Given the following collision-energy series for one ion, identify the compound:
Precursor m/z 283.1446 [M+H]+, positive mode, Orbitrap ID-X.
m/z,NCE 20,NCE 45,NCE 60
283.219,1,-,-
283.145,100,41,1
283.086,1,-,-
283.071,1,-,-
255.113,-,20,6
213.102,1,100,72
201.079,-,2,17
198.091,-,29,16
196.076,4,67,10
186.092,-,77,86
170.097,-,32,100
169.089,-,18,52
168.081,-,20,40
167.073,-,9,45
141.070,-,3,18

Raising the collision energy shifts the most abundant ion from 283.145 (C17H19N2O2+) to 170.097 (C12H12N+).
Label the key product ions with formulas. 255.113 C15H15N2O2+; 213.102 C13H13N2O+; 198.091 C13H12NO+; 196.076 C13H10NO+; 170.097 C12H12N+; 169.089 C12H11N+; 168.081 C12H10N+; 167.073 C12H9N+
Identify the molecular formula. C17H18N2O2
What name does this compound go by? 5-(3-methylphenyl)-N-(oxolan-3-yl)pyridine-3-carboxamide
What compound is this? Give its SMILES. N(C(=O)c1cncc(-c2cccc(C)c2)c1)C1CCOC1
